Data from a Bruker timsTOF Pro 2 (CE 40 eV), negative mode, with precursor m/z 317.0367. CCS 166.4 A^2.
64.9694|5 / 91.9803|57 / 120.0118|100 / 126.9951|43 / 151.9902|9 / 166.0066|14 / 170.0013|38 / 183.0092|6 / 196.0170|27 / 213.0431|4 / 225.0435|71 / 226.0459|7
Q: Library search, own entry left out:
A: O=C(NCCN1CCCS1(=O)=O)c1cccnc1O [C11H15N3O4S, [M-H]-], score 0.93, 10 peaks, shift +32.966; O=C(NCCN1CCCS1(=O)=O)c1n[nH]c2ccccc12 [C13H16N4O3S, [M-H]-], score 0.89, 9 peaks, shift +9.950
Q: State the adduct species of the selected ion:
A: [M-H]-
Q: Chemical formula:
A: C12H15ClN2O4S
Q: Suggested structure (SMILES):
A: O=C(NCCN1CCCS1(=O)=O)c1cc(Cl)ccc1O
